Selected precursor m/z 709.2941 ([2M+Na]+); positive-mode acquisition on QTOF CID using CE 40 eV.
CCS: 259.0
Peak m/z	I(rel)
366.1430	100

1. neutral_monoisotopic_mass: 343.1532
2. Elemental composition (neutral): C18H21N3O4
3. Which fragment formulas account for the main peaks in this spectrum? 366.1430 C18H21N3NaO4+
